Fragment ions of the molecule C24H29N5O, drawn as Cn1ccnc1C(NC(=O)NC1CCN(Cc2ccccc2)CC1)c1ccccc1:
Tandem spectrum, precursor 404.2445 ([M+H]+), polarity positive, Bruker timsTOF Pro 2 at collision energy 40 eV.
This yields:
171.092:100[C11H11N2+] 214.098:14[C12H12N3O+] 91.055:10[C7H7+] 217.134:8[C13H17N2O+] 174.127:6[C12H16N+] 130.066:3[C9H8N+]
Ion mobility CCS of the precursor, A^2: 198.5
